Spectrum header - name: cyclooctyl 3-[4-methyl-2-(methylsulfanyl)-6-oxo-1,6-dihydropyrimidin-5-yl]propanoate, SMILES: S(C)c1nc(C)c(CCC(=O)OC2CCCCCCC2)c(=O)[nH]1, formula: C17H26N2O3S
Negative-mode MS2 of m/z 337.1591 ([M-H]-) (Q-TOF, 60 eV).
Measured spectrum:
>30%:
135.056 [C7H7N2O-]; 153.012 [C6H5N2OS-]; 167.028 [C7H7N2OS-]; 178.992; 181.043 [C8H9N2OS-]; 194.015 [C8H6N2O2S-]
5-30%:
91.030 [C5H3N2-]; 118.030 [C7H4NO-]; 137.072 [C7H9N2O-]; 148.064 [C8H8N2O-]; 149.018 [C7H5N2S-]; 155.028 [C6H7N2OS-]; 161.035 [C8H5N2O2-]; 163.052 [C8H7N2O2-]; 165.013 [C7H5N2OS-]; 166.020 [C7H6N2OS-]; 168.036 [C7H8N2OS-]; 183.059 [C8H11N2OS-]; 207.024; 209.039 [C9H9N2O2S-]
CCS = 180.7
